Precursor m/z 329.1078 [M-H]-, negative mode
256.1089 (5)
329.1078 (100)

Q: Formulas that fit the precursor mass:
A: C16H18N4O2S (+0.1 ppm), C14H20FN2O4P (+1.8 ppm), C9H15FN10OS (+4.8 ppm); 33 CHNOPSFCl formulas within 5 ppm
Q: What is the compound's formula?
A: C16H18N4O2S
Q: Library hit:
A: N-(5-methyl-1,3,4-thiadiazol-2-yl)-5-oxo-1-(1-phenylethyl)pyrrolidine-3-carboxamide
Q: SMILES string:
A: Cc1nnc(NC(=O)C2CC(=O)N(C(C)c3ccccc3)C2)s1
Q: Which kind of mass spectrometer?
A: Orbitrap ID-X
Q: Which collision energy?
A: NCE 20
